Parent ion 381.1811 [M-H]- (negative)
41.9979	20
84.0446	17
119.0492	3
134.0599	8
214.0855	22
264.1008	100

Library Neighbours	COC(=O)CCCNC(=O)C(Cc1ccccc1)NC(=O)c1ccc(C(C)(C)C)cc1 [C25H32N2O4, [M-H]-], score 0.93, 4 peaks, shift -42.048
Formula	C22H26N2O4
Fragments	264.1008 C17H14NO2-; 214.0855 C13H12NO2-; 41.9979 CNO-
Diagnostic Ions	41.9979 = cyanate
Smiles	COC(=O)CCCNC(=O)C(Cc1ccccc1)NC(=O)c1ccc(C)cc1
Instrument	Orbitrap ID-X
Collision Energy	NCE 15/20/60 merged
